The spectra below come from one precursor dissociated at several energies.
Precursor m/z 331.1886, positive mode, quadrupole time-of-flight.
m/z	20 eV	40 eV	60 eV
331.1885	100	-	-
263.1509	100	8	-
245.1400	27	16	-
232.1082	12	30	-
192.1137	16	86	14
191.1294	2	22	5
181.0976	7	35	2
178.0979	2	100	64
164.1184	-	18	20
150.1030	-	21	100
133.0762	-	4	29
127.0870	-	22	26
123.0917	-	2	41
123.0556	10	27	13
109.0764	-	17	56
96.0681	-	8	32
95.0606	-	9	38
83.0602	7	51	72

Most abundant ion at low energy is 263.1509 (C13H19N4O2+); at high energy it is 150.1030 (C8H12N3+).
ADDUCT: [M+H]+
FRAGMENTS: 263.1509 C13H19N4O2+, 245.1400 C13H17N4O+, 232.1082 C12H14N3O2+, 192.1137 C10H14N3O+, 191.1294 C10H15N4+, 181.0976 C9H13N2O2+, 178.0979 C9H12N3O+, 164.1184 C9H14N3+
FORMULA: C16H22N6O2
SMILES: Cn1ccnc1C1C(NC(=O)CCn2cccn2)CCC(=O)N1C
NAME: N-[(2R,3R)-1-methyl-2-(1-methyl-1H-imidazol-2-yl)-6-oxopiperidin-3-yl]-3-(1H-pyrazol-1-yl)propanamide
